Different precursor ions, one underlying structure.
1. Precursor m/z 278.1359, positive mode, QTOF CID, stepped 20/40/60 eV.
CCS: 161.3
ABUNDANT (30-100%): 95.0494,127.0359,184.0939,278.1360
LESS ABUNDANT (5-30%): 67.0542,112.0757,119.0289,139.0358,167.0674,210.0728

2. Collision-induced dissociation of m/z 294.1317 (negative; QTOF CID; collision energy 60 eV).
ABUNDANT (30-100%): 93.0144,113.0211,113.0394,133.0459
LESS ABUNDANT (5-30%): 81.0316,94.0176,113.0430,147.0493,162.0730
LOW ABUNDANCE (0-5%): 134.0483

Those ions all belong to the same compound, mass 295.1392 from 278.1359 as [M+H-H2O]+; 295.1390 from 294.1317 as [M-H]-.
- Chemical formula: C16H19F2NO2
- Identify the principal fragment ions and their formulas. from the [M-H]- precursor, 147.0493 C9H6FN-; 133.0459 C9H6F-; 113.0394 C9H5-; 113.0211 C6H3F2-; 93.0144 C6H2F-
- Compound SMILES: O=C(NCC1(c2ccc(F)cc2F)CC1)C1(O)CCCC1
